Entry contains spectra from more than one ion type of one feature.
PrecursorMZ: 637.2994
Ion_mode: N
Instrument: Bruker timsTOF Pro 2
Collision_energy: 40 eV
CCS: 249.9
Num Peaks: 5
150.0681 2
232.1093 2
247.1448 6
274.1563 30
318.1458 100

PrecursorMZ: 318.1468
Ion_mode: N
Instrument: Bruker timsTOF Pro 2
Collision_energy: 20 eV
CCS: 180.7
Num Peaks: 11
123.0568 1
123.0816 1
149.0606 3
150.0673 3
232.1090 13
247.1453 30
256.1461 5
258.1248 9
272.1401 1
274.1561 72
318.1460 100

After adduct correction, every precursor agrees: 319.1533 from 637.2994 as [2M-H]-; 319.1541 from 318.1468 as [M-H]-.
Formula: C16H21N3O4
Fragments: from the [M-H]- precursor, 274.1561 C15H20N3O2-; 258.1248 C14H16N3O2-; 256.1461 C15H18N3O-; 232.1090 C12H14N3O2-; 149.0606 C9H9O2-
Smiles: CCc1cc(C(=O)Nc2cnn(C(C)(C)C(=O)O)c2)oc1CC
